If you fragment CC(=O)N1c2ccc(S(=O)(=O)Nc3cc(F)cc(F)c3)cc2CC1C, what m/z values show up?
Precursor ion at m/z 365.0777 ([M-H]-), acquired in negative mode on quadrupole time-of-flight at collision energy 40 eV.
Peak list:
strong (>30%): 365.0778 [C17H15F2N2O3S-] 307.0368 [C14H9F2N2O2S-]
medium (5-30%): 128.0318 [C6H4F2N-] 243.0743 127.0240 173.0850 [C11H11NO-] 301.1167 323.0669 [C15H13F2N2O2S-] 258.0978 309.0161 [C13H7F2N2O3S-] 261.1036
weak (<5%): 321.0519 [C15H11F2N2O2S-]
Ion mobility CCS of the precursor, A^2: 183.9
